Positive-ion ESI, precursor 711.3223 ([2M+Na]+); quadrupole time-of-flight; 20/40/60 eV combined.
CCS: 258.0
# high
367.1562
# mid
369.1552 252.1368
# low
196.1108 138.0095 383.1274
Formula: C18H24N4OS
Smiles: CC(Sc1nncn1C)C(=O)N1CCCCC1Cc1ccccc1
